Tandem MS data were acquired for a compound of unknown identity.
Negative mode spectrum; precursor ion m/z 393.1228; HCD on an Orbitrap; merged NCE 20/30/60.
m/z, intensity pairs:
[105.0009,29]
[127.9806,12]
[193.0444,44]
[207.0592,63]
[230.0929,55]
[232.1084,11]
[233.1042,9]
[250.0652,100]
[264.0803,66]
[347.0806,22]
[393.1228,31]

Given [M-H]-, one obtains M = 393.1228 + 1.0073 = 394.1301 Da.
78 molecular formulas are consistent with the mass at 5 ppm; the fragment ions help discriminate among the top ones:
C11H23N8O4PS 0.0 ppm, 100%
C12H23ClN8O3S -0.4 ppm, 87%
C13H26F3N2O4PS -0.6 ppm, 85%
C15H24F2N4O2S2 -2.0 ppm, 87%
C17H22N4O5S -2.6 ppm, 100%
Equal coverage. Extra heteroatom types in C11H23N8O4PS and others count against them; C17H22N4O5S stands (-2.6 ppm, RDBE 9).
Key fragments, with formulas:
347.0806 C15H15N4O4S-, loss of ethanol (C2H6O)
264.0803 C12H14N3O2S-, loss of C5H7NO3
250.0652 C11H12N3O2S-, loss of C6H9NO3
127.9806 C4H2NO2S-, loss of C13H19N3O3
Likely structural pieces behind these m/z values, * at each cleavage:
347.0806 *C(=O)CNC(=O)CSc1c(CC)cnc2c1c(=O)n(C)c(=O)n2C
264.0803 *CSc1c(CC)cnc2c1c(=O)n(C)c(=O)n2C
250.0652 *Sc1c(CC)cnc2c1c(=O)n(C)c(=O)n2C
127.9806 *SCC(=O)NCC(*)=O
The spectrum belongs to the C17H22N4O5S compound CCOC(=O)CNC(=O)CSc1c(CC)cnc2c1c(=O)n(C)c(=O)n2C.
